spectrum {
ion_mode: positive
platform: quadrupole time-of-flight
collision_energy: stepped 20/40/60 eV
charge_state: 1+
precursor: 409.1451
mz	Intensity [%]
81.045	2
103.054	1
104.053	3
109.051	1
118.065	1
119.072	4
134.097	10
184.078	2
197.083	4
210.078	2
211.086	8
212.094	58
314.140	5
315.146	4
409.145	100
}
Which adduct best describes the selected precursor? [M+H]+
Monoisotopic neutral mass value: 408.1368
Precursor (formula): C20H21N6O2S+
Neutral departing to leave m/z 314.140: CH5NO2S
Anyone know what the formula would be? C20H20N6O2S
How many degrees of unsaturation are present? 14
Proposed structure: CNS(=O)(=O)c1ccc(C(C)Nc2ccc3nnc(-c4ccccc4)n3n2)cc1
